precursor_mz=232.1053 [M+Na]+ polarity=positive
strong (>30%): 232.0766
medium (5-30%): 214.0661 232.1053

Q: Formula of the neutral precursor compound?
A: C10H15N3O2
Q: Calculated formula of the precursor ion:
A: C10H15N3NaO2+
Q: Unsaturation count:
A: 5
Q: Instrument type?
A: Orbitrap ID-X
Q: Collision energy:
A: NCE 20%
